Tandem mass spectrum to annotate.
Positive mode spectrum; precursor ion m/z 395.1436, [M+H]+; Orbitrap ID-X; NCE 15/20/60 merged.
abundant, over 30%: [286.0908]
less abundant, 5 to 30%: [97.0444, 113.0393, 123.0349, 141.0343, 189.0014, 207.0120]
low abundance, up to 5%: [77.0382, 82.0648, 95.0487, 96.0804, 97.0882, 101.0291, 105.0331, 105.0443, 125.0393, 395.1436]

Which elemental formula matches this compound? C19H23FN2O4S. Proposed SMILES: COc1ccc(F)cc1S(=O)(=O)N1CCC(COc2ncccc2C)CC1.
